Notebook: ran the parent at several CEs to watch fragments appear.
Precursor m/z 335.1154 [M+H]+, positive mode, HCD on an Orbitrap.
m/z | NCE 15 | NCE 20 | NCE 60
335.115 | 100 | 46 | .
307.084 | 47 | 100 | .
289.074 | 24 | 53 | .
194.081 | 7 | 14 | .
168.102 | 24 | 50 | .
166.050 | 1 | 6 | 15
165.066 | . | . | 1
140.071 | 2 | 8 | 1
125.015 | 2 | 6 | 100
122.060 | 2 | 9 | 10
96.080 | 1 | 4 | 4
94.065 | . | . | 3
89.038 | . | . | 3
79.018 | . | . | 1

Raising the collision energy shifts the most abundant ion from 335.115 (C17H20ClN2O3+) to 125.015 (C7H6Cl+).
Fragments	307.084 C15H16ClN2O3+; 289.074 C15H14ClN2O2+; 194.081 C10H12NO3+; 168.102 C9H14NO2+; 166.050 C8H8NO3+; 125.015 C7H6Cl+; 122.060 C7H8NO+
Formula	C17H19ClN2O3
Smiles	CCOC(=O)c1[nH]c(C)c(C(=O)NCc2cccc(Cl)c2)c1C
